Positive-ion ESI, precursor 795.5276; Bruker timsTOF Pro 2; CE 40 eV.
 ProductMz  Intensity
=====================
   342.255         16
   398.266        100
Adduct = [2M+H]+
Neutral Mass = 397.2590
Formula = C21H31N7O
Fragments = 398.266 C21H32N7O+
Groups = amide; pyrrolidine
Smiles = CC1(C(=O)NCC23CCCC2CN(c2ccc4nnnn4n2)C3)CCCCCC1
